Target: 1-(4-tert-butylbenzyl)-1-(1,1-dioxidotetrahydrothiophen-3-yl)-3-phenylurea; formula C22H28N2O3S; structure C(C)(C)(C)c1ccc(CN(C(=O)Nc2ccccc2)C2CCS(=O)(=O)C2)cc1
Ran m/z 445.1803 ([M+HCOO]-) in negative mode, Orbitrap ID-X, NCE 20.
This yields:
92.0499 30 [C6H6N-], 160.1124 2, 188.1071 6, 281.1648 100 [C18H21N2O-], 399.1740 6 [C22H27N2O3S-]
